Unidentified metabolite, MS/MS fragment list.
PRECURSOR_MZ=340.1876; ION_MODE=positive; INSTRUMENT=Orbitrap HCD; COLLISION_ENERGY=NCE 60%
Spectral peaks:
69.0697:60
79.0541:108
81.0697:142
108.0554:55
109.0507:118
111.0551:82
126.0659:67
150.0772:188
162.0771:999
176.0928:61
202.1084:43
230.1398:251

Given [M+H]+, one obtains M = 340.1876 - 1.0073 = 339.1803 Da.
Candidates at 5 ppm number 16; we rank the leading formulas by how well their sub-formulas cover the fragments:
C17H21N7O -1.3 ppm, 100%
C14H22FN7O2 -4.7 ppm, 100%
C16H25N3O5 +2.7 ppm, 24%
C12H21F4N7 +2.6 ppm, 22%
Fragment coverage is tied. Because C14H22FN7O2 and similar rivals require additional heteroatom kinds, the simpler C17H21N7O is chosen (-1.3 ppm; RDBE 11).
The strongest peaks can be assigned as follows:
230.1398 C12H16N5+, loss of C5H6N2O
162.0771 C7H8N5+, loss of C10H14N2O
150.0772 C6H8N5+, loss of C11H14N2O
81.0697 C6H9+, loss of C11H13N7O
79.0541 C6H7+, loss of C11H15N7O
What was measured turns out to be Cc1cc(OCC2CCN(c3cc(C)nc4ncnn34)CC2)ncn1, i.e. C17H21N7O.
